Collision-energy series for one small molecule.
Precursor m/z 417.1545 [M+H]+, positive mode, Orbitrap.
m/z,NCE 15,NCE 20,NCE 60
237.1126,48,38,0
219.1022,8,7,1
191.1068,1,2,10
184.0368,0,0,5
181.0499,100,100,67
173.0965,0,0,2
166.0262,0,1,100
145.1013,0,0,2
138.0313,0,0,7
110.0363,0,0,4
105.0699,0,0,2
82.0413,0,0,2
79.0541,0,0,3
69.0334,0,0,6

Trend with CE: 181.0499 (C9H9O4+) dominant early, 166.0262 (C8H6O4+) dominant late.
1. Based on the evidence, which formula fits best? C22H24O8
2. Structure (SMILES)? O=C1C2=C(C=C(C=CC)OC2)CC(OC(=O)c2c(O)cc(OC)c(O)c2C)C1(C)O
